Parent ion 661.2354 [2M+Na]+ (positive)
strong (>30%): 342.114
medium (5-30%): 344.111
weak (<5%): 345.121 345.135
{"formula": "C17H21NO3S", "precursor_ion": "C34H42N2NaO6S2+", "instrument": "Bruker timsTOF Pro 2", "collision_energy": "40 eV", "ccs": "256.8"}
